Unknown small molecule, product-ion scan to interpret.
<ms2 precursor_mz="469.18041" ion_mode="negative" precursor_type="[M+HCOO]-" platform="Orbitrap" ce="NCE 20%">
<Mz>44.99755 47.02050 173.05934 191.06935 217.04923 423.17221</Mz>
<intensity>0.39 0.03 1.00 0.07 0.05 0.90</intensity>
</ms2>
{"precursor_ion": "C25H29N2O5S-", "formula": "C24H28N2O3S", "rdbe": "12", "smiles": "Cc1cc(C)c2c(=O)cc(C(=O)NCC(c3cccs3)N3CCCCCC3)oc2c1"}
